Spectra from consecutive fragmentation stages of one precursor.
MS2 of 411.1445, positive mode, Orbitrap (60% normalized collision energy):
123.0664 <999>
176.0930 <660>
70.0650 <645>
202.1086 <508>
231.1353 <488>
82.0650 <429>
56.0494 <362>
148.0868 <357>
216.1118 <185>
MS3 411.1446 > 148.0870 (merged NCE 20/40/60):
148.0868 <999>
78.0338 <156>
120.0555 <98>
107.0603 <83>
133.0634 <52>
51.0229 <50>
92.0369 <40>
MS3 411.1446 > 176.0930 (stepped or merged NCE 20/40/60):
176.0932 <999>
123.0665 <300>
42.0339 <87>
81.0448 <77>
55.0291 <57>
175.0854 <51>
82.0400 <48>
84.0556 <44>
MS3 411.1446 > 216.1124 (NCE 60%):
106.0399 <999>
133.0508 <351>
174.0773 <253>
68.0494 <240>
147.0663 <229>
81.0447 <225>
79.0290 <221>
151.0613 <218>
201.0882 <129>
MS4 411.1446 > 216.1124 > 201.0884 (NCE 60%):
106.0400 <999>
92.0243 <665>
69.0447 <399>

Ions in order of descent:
C19H20ClN8O+ -(C11H10ClN3O)-> C8H10N5+
C19H20ClN8O+ -(C7H6ClN5)-> C12H14N3O+ -(CH3)-> C11H11N3O+
By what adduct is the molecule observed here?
[M+H]+
Candidate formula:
C19H19ClN8O
Enter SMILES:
Cc1nc2cncc(N3CCN(Cc4nc5ccc(Cl)cc5c(=O)[nH]4)CC3)n2n1
